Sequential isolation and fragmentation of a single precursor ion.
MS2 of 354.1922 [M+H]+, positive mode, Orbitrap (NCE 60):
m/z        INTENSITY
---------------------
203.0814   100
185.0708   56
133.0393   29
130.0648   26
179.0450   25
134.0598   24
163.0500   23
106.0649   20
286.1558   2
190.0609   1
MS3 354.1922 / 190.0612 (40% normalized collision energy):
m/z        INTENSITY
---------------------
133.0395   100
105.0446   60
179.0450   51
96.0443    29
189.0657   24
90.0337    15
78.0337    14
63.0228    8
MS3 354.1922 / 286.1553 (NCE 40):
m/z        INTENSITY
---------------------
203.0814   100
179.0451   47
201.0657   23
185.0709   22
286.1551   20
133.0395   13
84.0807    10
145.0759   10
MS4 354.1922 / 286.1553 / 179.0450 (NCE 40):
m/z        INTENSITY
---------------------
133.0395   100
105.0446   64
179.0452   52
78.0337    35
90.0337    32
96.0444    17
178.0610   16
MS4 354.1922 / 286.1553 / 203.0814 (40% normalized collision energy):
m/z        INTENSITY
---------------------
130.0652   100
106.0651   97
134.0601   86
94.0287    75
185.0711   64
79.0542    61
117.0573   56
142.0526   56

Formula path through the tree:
C19H24N5O2+, minus C10H16N2 gives C9H8N3O2+
C19H24N5O2+, minus C3H4N2 gives C16H20N3O2+, minus C5H9N gives C11H11N2O2+
Proposed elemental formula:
C19H23N5O2
Structure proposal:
Cc1cc(C(=O)N2CCCC(n3ccnc3)C2)c2c(C(C)C)noc2n1
